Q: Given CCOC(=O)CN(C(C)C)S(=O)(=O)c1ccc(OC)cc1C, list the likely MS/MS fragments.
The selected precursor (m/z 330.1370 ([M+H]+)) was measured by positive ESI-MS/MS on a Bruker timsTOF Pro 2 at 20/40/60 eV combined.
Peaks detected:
dominant [above 30% of base peak]: 91.0546 121.0655 185.0274
intermediate [5-30%]: 77.0391 78.0466 106.0417 137.0603 187.0236 214.0537 288.0908
minor [below 5%]: 65.0390 109.9911 180.0693 256.1005
Ion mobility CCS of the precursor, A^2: 168.4
